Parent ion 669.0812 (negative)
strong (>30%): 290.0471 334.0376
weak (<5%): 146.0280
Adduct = [2M-H]-
Neutral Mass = 335.0439
Formula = C13H12F3NO4S
Groups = carboxylic acid, sulfonamide, benzene ring, trifluoromethyl
Smiles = O=C(O)c1cc(C(F)(F)F)cc(S(=O)(=O)NC2C=CCC2)c1
Instrument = Bruker timsTOF Pro 2
Collision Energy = 40 eV
Ccs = 233.9
